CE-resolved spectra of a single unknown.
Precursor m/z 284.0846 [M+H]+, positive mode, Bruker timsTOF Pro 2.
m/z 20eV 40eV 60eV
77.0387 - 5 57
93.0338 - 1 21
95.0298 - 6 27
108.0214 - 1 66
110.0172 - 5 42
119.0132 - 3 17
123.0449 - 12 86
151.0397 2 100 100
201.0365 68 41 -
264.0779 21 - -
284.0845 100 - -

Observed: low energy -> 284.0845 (C12H12F2N3O3+) base peak; high energy -> 151.0397 (C8H7O3+) base peak.
Predicted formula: C12H11F2N3O3. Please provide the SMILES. COc1cc(C(=O)Nc2cn[nH]c2)ccc1OC(F)F. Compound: 4-(difluoromethoxy)-3-methoxy-N-(1H-pyrazol-4-yl)benzamide.
